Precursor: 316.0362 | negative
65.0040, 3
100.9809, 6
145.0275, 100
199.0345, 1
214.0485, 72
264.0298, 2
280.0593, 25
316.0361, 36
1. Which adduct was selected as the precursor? [M-H]-
2. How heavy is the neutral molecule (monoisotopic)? 317.0430
3. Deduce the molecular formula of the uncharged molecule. C14H11ClF3NO2
4. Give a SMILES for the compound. CC(NC(=O)c1ccc(Cl)o1)c1ccc(C(F)(F)F)cc1
5. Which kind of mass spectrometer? Bruker timsTOF Pro 2
6. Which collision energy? 20/40/60 eV combined
7. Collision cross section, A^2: 170.7
